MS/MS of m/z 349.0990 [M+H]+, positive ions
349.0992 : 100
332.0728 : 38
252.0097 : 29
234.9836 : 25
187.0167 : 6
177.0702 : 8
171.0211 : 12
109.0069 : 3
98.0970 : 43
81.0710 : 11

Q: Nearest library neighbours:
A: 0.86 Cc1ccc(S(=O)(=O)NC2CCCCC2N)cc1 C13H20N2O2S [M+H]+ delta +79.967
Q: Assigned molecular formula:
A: C14H21ClN2O4S
Q: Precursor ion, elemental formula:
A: C14H22ClN2O4S+
Q: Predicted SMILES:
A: COc1cc(Cl)c(S(=O)(=O)NC2CCCCC2N)cc1OC
Q: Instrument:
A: Bruker timsTOF Pro 2
Q: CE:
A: 20 eV
Q: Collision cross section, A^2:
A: 181.3
